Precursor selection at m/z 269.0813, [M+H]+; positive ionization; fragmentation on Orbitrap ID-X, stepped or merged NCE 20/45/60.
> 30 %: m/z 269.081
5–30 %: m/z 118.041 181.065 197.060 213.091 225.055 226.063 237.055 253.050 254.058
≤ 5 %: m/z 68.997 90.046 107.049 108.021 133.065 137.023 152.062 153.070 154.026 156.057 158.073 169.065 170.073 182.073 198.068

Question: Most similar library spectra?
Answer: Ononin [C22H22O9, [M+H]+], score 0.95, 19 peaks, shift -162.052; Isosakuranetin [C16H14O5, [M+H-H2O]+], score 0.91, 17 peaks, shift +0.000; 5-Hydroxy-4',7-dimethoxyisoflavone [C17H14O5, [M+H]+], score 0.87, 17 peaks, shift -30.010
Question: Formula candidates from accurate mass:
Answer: C16H12O4 (+1.7 ppm), C10H18Cl2N2O2 (-1.9 ppm), C9H9F5N4 (-2.7 ppm); 15 CHNOPSFCl formulas within 5 ppm
Question: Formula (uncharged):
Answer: C16H12O4
Question: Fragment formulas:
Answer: 254.058 C15H10O4+, 253.050 C15H9O4+, 237.055 C15H9O3+, 226.063 C14H10O3+, 118.041 C8H6O+
Question: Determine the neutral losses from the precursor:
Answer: CH3 (a methyl radical) to 254.058; CH4O (methanol) to 237.055
Question: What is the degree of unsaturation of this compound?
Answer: 11
Question: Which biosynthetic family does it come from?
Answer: Shikimates and Phenylpropanoids; Isoflavonoids
Question: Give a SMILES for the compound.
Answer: c1(OC)ccc(-c2coc3cc(O)ccc3c2=O)cc1
Question: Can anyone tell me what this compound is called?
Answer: formononetin
Question: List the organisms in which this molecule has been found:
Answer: Trifolium pratense, Dalbergia odorifera, Sophora flavescens, Dalbergia spruceana and 139 more
